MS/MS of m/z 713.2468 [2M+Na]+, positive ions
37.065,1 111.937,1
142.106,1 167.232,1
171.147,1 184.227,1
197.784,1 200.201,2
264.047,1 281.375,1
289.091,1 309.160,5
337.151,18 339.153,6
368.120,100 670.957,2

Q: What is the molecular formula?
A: C15H18F3N3O3
Q: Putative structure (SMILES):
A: C1(OC)CCCCN(CC(=O)Nc2ccc(C(F)(F)F)nc2)C1=O
Q: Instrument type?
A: Bruker timsTOF Pro 2
Q: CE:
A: 20/40/60 eV combined
Q: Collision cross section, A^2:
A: 235.2
